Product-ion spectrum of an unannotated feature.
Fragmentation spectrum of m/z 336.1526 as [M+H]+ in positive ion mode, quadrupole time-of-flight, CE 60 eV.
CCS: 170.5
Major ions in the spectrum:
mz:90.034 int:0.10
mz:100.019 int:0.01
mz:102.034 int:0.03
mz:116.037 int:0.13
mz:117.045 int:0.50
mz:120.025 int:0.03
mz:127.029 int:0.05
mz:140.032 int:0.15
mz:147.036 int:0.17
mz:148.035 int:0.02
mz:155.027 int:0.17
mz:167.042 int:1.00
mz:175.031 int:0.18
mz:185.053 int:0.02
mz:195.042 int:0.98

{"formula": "C17H19F2N3O2", "groups": "amide, benzene ring, imidazole", "smiles": "O=C(c1cccc2[nH]c(C(F)F)nc12)N(CC1CCOC1)C1CC1"}
